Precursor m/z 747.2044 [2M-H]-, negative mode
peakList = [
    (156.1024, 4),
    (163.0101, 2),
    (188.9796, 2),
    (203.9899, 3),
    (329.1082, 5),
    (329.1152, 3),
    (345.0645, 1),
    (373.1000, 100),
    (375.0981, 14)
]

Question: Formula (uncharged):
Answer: C16H23ClN2O4S
Question: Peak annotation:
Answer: 156.1024 C8H14NO2-
Question: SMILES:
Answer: C1CN(S(=O)(=O)c2cccc(C)c2Cl)CCC1N(CC)CC(=O)O
Question: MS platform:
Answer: Bruker timsTOF Pro 2
Question: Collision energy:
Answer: stepped 20/40/60 eV
Question: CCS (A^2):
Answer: 250.1
